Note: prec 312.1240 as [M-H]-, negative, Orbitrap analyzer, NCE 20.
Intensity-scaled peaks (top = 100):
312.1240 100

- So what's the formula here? C18H19NO4
- Compound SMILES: COc1ccc(CCNC(=O)C=Cc2ccc(O)c(O)c2)cc1
- Compound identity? N-Caffeoyl O-methyltyramine
